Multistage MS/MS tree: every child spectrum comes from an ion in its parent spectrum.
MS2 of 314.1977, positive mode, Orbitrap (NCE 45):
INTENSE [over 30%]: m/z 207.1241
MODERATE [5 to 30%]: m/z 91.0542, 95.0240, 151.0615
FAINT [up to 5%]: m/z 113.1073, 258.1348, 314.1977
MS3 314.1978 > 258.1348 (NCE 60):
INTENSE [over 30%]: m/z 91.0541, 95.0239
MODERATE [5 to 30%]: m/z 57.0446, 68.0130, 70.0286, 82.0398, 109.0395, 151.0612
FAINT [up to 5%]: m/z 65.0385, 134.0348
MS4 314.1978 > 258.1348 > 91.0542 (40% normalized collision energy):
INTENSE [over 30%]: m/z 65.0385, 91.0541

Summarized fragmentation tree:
C17H24N5O+ -(C4H8)-> C13H16N5O+ -(C6H9N5O)-> C7H7+
{"adduct": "[M+H]+", "formula": "C17H23N5O", "smiles": "CCCCN(C)c1ncc(C(=O)NCc2ccccc2)c(N)n1", "name": "4-AMINO-N-BENZYL-2-[BUTYL(METHYL)AMINO]PYRIMIDINE-5-CARBOXAMIDE"}
